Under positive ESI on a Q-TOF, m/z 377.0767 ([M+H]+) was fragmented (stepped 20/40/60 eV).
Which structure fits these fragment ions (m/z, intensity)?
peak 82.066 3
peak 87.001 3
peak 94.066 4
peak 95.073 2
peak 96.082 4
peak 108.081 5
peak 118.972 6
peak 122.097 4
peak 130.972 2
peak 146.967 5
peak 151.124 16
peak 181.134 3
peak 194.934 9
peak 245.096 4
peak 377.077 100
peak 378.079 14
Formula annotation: C15H21ClN2O3S2. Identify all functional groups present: secondary amine; sulfonamide; piperidine; pyrrolidine; thiophene; aryl chloride. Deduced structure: Cc1cc(S(=O)(=O)N2CC3(CCNCC3)C3COCC32)sc1Cl.
